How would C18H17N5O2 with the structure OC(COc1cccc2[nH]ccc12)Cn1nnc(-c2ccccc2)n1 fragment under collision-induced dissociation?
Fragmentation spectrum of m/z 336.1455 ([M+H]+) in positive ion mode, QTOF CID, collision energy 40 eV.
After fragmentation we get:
77.0385 16 C6H5+
91.0545 19
104.0497 57 C7H6N+
105.0337 30
116.0499 16 C8H6N+
117.0701 21
118.0652 25 C8H8N+
130.0656 20 C9H8N+
131.0619 21
132.0450 38 C8H6NO+
134.0606 14 C8H8NO+
144.0813 100 C10H10N+
147.0669 25 C7H7N4+
172.0765 32 C11H10NO+
203.0933 23 C10H11N4O+
235.0869 16
CCS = 168.9
